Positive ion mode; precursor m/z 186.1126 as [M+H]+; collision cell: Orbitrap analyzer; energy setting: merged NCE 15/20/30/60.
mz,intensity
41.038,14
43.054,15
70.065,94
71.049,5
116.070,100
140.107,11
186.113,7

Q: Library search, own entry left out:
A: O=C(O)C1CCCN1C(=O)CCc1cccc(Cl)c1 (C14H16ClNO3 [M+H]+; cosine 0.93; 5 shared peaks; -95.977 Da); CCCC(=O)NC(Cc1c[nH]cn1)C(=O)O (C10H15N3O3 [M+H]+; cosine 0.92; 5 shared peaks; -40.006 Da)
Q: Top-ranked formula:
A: C9H15NO3
Q: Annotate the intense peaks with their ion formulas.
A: 140.107 C8H14NO+; 116.070 C5H10NO2+; 70.065 C4H8N+; 43.054 C3H7+; 41.038 C3H5+
Q: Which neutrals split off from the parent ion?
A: CH2O2 (formic acid (or H2O + CO)) to 140.107
Q: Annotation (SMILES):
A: CC(C)C(=O)N1CCCC1C(=O)O
Q: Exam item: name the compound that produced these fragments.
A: 1-(2-methylpropanoyl)pyrrolidine-2-carboxylic acid
